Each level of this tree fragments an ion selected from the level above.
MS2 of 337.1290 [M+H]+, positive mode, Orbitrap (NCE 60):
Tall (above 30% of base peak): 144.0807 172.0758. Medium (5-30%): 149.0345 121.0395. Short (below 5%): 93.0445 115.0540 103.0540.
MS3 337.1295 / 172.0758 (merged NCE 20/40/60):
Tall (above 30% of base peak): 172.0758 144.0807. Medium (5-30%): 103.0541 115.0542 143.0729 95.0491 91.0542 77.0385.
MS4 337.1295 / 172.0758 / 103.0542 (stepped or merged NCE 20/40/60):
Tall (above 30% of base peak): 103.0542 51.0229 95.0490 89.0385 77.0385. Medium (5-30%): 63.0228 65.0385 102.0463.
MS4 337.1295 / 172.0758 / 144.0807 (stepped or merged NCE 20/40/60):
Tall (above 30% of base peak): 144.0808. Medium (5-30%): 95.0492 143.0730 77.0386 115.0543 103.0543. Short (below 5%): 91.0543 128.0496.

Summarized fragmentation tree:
C18H17N4O3+, minus C7H7N3O2 gives C11H10NO+, minus CO gives C10H10N+
Molecular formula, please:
C18H16N4O3
Any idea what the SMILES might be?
Cn1c(=O)c(CNC(=O)c2cccnc2C(N)=O)cc2ccccc21
